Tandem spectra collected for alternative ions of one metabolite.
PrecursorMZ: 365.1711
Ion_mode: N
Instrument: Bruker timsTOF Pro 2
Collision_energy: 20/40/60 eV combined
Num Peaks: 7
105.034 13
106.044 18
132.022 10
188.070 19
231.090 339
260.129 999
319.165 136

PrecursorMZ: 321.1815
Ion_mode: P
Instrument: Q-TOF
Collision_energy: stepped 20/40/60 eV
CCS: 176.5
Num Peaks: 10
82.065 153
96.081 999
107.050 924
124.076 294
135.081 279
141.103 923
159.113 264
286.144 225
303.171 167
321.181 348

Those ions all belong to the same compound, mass 320.1729 from 365.1711 as [M+HCOO]-; 320.1742 from 321.1815 as [M+H]+.
Formula: C17H24N2O4
Key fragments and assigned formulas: from the [M+H]+ precursor, 141.103 C7H13N2O+; 135.081 C9H11O+; 124.076 C7H10NO+; 107.050 C7H7O+; 96.081 C6H10N+
Which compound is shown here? 2-{1-[2-(4-ethoxyphenyl)acetyl]-3-hydroxypiperidin-3-yl}acetamide
Structure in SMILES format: CCOc1ccc(CC(=O)N2CCCC(O)(CC(N)=O)C2)cc1
